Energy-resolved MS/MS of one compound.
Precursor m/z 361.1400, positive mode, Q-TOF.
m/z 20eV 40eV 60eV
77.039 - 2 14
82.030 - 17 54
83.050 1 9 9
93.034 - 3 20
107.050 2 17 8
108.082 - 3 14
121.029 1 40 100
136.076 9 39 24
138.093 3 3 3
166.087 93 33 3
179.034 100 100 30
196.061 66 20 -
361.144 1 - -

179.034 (C9H7O4+) is most intense at low collision energy but is overtaken by 121.029 (C7H5O2+) at high collision energy.
How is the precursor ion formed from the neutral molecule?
[M+H]+
Main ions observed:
196.061 C9H10NO4+; 179.034 C9H7O4+; 166.087 C9H12NO2+; 136.076 C8H10NO+; 121.029 C7H5O2+; 108.082 C7H10N+; 107.050 C7H7O+; 93.034 C6H5O+
Which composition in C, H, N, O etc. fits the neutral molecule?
C18H20N2O6
Assigned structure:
Cc1cc(C2(NC(=O)c3ccc(OCC(=O)O)cc3)CCOCC2)on1
